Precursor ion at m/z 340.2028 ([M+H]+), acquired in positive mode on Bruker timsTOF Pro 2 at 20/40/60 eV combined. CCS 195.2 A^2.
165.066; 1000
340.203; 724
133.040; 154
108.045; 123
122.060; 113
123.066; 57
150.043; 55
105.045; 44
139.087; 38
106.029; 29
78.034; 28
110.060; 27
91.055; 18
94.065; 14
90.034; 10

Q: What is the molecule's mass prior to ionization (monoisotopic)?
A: 339.1947
Q: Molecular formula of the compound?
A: C20H25N3O2
Q: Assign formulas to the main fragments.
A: 165.066 C8H9N2O2+, 133.040 C7H5N2O+, 108.045 C6H6NO+
Q: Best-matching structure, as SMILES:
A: COc1ccc(CNC(=O)NC2CCC(c3ccccc3)CC2)cn1
